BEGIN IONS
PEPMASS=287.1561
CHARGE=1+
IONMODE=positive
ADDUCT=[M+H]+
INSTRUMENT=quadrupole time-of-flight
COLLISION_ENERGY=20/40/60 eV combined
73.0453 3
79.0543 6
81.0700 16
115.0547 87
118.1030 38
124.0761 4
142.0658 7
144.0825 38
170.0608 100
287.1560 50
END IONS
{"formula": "C17H19FN2O", "smiles": "O=C(c1ccc(-c2ccccc2)[nH]1)N1CCCC(CF)C1"}
